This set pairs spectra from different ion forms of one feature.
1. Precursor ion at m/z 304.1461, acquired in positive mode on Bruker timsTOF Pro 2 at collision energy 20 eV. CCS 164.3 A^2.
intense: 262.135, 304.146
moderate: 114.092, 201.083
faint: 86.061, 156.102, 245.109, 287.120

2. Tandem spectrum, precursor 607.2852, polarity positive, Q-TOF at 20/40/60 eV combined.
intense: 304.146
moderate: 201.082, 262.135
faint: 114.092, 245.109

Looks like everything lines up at 303.1388 from 304.1461 as [M+H]+, 303.1390 from 607.2852 as [2M+H]+ neutral.
1. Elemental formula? C16H18FN3O2
2. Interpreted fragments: from the [M+H]+ precursor, 262.135 C14H17FN3O+, 245.109 C14H14FN2O+, 201.083 C12H10FN2+, 114.092 C6H12NO+, 86.061 C4H8NO+
3. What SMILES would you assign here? C12CCN(c3ccc(F)cc3C#N)CC1N(C(C)=O)CCO2
